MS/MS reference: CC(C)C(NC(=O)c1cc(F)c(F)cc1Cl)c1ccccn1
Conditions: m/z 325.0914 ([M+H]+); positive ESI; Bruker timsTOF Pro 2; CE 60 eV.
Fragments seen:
	[92.051, 23]
	[93.058, 54]
	[106.066, 13]
	[117.058, 8] "C8H7N+"
	[118.066, 100]
	[134.097, 24]
	[146.982, 34] "C6H2ClF2+"
	[174.981, 39]
